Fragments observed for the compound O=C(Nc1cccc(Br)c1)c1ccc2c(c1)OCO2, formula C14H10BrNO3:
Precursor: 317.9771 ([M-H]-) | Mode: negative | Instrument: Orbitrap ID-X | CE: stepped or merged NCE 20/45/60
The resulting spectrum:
  78.9182:64
  91.0183:9
  93.0340:19
  121.0289:7
  195.9395:3
  287.9657:3
  289.9816:6
  317.9769:100
